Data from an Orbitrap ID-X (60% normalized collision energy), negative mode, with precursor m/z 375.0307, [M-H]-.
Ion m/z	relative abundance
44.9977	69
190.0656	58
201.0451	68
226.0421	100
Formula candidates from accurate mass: C18H14Cl2N2O3 (-0.5 ppm), C14H9FN6O4S (-2.7 ppm), C9H17F4O7PS (+2.9 ppm), C15H18FO4PS2 (+3.1 ppm); 95 CHNOPSFCl formulas within 5 ppm
Give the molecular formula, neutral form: C18H14Cl2N2O3
Give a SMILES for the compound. Cc1noc(C)c1-c1cc(Cl)c(Nc2ccccc2C(=O)O)c(Cl)c1
Identify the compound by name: FB23
